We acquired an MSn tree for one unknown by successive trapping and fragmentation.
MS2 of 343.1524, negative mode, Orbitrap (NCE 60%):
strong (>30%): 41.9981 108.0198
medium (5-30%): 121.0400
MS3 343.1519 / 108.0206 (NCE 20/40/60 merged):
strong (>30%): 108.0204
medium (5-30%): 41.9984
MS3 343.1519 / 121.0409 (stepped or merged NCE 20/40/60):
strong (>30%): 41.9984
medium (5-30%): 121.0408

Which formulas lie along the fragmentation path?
C16H19N6O3-, minus C12H17N3O2 gives C4H2N3O-
C16H19N6O3-, minus C10H14N4O2 gives C6H5N2O-
{"adduct": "[M-H]-", "formula": "C16H20N6O3", "smiles": "NC(=O)c1ccc(C(=O)Nc2cnn(CCN3CCOCC3)c2)nc1"}
